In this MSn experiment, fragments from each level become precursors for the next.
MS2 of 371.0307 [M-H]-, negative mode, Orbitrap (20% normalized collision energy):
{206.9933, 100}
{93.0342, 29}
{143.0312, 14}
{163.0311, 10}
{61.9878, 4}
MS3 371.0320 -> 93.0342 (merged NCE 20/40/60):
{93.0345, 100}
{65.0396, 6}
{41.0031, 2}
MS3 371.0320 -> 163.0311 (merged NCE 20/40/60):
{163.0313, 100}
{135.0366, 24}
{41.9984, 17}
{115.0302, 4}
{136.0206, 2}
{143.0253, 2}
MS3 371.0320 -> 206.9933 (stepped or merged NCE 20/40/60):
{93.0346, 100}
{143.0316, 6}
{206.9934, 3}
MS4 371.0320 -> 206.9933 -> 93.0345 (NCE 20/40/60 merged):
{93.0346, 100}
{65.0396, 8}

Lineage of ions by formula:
C15H10F3N2O4S- -(C9H5F3N2O3S)-> C6H5O-
C15H10F3N2O4S- -(C7H6F2O3S)-> C8H4FN2O-
C15H10F3N2O4S- -(C8H5FN2O)-> C7H5F2O3S- -(CF2O2S)-> C6H5O-
- Which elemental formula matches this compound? C15H11F3N2O4S
- Tentative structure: C(F)(F)Oc1ccccc1S(=O)(=O)N1CC(=O)Nc2c(F)cccc21
